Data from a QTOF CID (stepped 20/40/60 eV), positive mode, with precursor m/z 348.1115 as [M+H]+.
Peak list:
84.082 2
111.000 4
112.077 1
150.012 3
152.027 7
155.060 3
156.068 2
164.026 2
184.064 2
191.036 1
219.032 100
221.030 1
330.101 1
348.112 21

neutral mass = 347.1037
formula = C17H18ClN3O3
fragments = 219.032 C11H8ClN2O+; 111.000 C6H4Cl+
rdbe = 10
groups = carboxylic acid; amide; benzene ring; piperidine; pyrazole; aryl chloride
name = 1-[1-(3-chlorophenyl)-5-methyl-1H-pyrazole-4-carbonyl]piperidine-3-carboxylic acid
smiles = c1(C(=O)N2CCCC(C(=O)O)C2)cnn(-c2cccc(Cl)c2)c1C
